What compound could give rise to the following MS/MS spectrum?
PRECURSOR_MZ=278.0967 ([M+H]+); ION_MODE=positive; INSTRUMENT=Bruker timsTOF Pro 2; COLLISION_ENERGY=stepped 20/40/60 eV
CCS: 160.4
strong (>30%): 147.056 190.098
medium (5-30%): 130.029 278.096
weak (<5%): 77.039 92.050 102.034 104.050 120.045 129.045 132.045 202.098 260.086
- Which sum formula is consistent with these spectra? C13H15N3O2S
- SMILES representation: CSCC(=O)N(C)Cc1nc2ccccc2c(=O)[nH]1
